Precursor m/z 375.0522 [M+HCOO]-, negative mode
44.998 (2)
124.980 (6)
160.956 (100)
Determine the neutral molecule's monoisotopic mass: 330.0538. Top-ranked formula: C14H16Cl2N2O3. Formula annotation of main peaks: 160.956 C6H3Cl2O-, 124.980 C6H2ClO-. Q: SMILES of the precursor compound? O=C1CCCC(C(=O)NCCOc2cccc(Cl)c2Cl)N1. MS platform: Orbitrap ID-X, MSn scans merged into one pseudo-MS2. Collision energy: merged NCE 15/20/40/60.
